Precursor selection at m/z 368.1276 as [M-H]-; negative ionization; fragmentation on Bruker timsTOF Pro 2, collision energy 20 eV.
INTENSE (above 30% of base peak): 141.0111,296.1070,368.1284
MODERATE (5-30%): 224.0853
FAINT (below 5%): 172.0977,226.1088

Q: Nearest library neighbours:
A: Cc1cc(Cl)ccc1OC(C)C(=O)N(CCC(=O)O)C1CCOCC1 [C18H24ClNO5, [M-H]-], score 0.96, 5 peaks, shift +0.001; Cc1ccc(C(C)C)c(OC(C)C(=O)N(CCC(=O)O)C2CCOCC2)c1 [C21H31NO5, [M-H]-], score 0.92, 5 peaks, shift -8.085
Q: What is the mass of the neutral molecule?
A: 369.1343
Q: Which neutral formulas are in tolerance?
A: C18H24ClNO5 (+1.6 ppm), C15H29FNO2PS2 (-3.4 ppm), C22H21F2NS (-3.8 ppm), C10H21F2N9S2 (+5.2 ppm); 85 CHNOPSFCl formulas within 10 ppm
Q: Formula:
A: C18H24ClNO5
Q: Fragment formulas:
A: 296.1070 C15H19ClNO3-, 224.0853 C12H15ClNO-, 141.0111 C7H6ClO-
Q: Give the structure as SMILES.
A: Cc1cc(OC(C)C(=O)N(CCC(=O)O)C2CCOCC2)ccc1Cl
